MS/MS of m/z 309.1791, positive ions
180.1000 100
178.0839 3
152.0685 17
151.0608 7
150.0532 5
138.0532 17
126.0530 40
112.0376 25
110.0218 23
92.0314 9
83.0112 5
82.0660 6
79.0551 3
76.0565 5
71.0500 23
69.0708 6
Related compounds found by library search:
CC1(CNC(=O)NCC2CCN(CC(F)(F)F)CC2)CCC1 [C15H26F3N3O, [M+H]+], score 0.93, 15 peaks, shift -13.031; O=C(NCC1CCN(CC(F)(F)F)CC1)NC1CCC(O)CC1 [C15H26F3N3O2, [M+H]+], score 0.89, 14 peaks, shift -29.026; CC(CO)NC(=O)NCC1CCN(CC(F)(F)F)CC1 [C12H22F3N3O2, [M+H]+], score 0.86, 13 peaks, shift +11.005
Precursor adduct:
[M+H]+
Candidate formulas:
C14H23F3N2O2 (+2.1 ppm), C12H28N4OS2 (+4.4 ppm), C7H20F4N8O (+7.1 ppm), C9H24N8O2S (-8.0 ppm); 21 CHNOPSFCl formulas within 10 ppm
Formula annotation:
C14H23F3N2O2
Precursor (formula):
C14H24F3N2O2+
Major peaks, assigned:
180.1000 C8H13F3N+; 152.0685 C6H9F3N+; 138.0532 C5H7F3N+; 126.0530 C4H7F3N+; 112.0376 C3H5F3N+; 110.0218 C3H3F3N+; 92.0314 C3H4F2N+; 71.0500 C4H7O+
Inferred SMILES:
O=C(CC1CCCO1)NCC1CCN(CC(F)(F)F)CC1
MS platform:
Bruker timsTOF Pro 2
Which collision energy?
60 eV
Collision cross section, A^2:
168.0
